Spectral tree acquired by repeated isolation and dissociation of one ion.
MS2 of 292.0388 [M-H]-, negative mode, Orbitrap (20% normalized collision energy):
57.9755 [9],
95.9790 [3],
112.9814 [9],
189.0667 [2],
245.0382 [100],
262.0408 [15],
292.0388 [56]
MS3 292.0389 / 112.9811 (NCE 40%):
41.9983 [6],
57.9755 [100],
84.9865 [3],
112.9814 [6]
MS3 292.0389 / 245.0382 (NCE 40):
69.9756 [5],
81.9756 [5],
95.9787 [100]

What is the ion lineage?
C12H10N3O4S-, minus C9H9NO3 gives C3HN2OS-
C12H10N3O4S-, minus HNO2 gives C12H9N2O2S-
- Formula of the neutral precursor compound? C12H11N3O4S
- Any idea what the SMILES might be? CCOc1ccc(C(=O)Nc2ncc([N+](=O)[O-])s2)cc1
